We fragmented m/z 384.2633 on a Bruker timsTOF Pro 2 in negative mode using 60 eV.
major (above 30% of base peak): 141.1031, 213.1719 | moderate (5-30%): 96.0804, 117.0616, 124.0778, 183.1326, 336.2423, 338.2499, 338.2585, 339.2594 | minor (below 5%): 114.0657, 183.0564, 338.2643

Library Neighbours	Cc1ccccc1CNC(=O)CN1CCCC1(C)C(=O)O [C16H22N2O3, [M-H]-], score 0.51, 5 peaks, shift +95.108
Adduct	[M+HCOO]-
Neutral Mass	339.2634
Formula	C17H33N5O2
Fragments	338.2585 C17H32N5O2-; 213.1719 C10H21N4O-; 141.1031 C7H13N2O-; 124.0778 C7H10NO-; 96.0804 C6H10N-
Smiles	CC1(C(=O)NCC(CN)NC(=O)C2(C)CCCCN2)CCCCN1
